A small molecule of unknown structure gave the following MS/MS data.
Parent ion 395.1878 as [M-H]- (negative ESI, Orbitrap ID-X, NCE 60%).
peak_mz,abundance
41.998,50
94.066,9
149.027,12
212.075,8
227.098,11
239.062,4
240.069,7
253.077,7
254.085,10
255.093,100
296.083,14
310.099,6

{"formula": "C22H25FN4O2", "smiles": "Cc1[nH]c(C=C2C(=O)Nc3ccc(F)cc32)c(C)c1C(=O)NCCN1CCCC1", "name": "Toceranib"}
